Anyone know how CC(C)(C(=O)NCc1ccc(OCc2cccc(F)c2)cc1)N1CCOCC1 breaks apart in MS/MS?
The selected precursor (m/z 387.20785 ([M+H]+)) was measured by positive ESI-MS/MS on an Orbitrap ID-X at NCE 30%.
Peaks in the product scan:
# m/e,Abund,label
109.04443,18,C7H6F+
128.10660,100,C7H14NO+
215.08668,12,C14H12FO+
